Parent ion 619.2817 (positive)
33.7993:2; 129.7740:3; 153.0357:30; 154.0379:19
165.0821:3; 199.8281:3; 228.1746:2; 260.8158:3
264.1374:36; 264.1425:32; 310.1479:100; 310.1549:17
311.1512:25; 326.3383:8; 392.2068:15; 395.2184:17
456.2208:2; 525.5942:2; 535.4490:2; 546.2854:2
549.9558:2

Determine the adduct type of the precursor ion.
[2M+H]+
Candidate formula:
C16H20FNO4
Which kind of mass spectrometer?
Bruker timsTOF Pro 2
Energy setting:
stepped 20/40/60 eV
CCS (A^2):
259.5
